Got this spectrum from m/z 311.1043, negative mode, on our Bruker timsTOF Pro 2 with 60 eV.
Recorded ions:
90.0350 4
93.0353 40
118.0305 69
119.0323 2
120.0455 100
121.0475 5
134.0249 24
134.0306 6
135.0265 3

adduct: [M-H]-
formula: C17H16N2O4
smiles: COc1cccc(CNC(=O)Cn2c(=O)oc3ccccc32)c1
